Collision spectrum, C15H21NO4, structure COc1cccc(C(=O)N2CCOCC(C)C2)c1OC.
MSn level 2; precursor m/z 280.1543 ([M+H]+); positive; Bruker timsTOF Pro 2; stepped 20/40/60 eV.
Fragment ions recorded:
x = [77.039,92.026,121.029,122.037,150.032,165.055,280.155]
intensity = [9,3,15,26,7,100,3]
ann = ["C6H5+","C6H4O+","C7H5O2+","C7H6O2+","","C9H9O3+","C15H22NO4+"]
